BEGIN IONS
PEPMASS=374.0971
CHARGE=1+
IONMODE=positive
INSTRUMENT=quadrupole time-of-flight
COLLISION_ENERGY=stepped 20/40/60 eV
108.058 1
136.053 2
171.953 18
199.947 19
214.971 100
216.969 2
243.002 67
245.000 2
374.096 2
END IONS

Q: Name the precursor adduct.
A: [M+H]+
Q: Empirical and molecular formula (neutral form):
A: C16H24BrNO4
Q: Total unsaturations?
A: 5
Q: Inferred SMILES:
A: CCOc1c(Br)cc(CNCC2(O)CCOCC2)cc1OC
